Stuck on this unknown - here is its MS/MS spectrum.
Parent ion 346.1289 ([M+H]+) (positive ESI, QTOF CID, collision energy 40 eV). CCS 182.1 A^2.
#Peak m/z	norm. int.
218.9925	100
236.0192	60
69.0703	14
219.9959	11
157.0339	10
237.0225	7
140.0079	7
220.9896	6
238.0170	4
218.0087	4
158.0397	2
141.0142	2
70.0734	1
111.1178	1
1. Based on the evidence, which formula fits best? C16H21F2NO3S
2. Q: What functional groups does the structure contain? amide, sulfone, benzene ring, aryl fluoride, long alkyl chain
3. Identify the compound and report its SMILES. CS(=O)(=O)c1ccc(F)c(C(=O)NC2CCCCCCC2)c1F
4. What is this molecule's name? N-cyclooctyl-2,6-difluoro-3-methanesulfonylbenzamide
